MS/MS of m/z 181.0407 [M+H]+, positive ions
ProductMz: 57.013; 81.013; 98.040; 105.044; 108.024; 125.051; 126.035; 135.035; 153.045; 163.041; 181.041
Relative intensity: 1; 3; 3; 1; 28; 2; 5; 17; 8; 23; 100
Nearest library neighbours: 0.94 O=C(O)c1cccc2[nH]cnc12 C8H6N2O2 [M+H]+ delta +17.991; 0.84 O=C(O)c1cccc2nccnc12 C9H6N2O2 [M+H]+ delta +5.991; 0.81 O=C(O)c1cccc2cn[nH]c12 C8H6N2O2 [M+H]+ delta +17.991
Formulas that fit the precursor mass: C8H5FN2O2 (-0.5 ppm), C9H9O2P (-3.3 ppm), C10H9ClO (-4.3 ppm)
Formula: C8H5FN2O2
Peak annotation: 153.045 C7H6FN2O+, 135.035 C7H4FN2+
List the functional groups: carboxylic acid, benzene ring, imidazole, aryl fluoride
Best-matching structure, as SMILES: O=C(O)c1cc(F)cc2[nH]cnc12
What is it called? 6-fluoro-1H-1,3-benzodiazole-4-carboxylic acid
Instrument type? Orbitrap ID-X
Which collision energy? merged NCE 20/60
